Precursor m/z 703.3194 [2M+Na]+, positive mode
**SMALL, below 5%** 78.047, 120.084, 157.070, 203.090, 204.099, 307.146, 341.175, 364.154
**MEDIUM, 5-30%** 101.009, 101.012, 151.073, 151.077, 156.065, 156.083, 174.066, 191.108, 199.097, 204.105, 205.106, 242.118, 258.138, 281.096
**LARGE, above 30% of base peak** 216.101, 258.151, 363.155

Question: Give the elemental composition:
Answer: C17H20N6O2
Question: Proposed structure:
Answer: COc1ccc(CN(CC2CC2)c2ccc3nnnn3n2)c(OC)c1
Question: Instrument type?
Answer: Bruker timsTOF Pro 2
Question: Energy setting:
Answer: 40 eV
Question: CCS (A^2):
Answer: 254.3
